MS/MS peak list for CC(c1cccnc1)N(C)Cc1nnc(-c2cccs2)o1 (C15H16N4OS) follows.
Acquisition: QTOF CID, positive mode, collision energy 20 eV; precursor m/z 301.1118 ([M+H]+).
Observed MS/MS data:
Intense [30-100%] at m/z 106.066, 149.108.
Moderate [5-30%] at m/z 153.012, 196.054.
Faint [0-5%] at m/z 258.070, 301.112.
